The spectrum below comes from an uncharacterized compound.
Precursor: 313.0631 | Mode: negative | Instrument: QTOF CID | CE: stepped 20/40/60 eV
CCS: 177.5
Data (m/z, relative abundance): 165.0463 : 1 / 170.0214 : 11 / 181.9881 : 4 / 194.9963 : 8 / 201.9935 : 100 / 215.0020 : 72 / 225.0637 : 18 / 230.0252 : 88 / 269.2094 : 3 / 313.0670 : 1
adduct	[M-H]-
formula	C14H13F3N2OS
groups	amide; nitrile; thioether; benzene ring; trifluoromethyl
name	2-{[4-cyano-3-(trifluoromethyl)phenyl]sulfanyl}-N-cyclopropylpropanamide
smiles	C(F)(F)(F)c1cc(SC(C)C(=O)NC2CC2)ccc1C#N
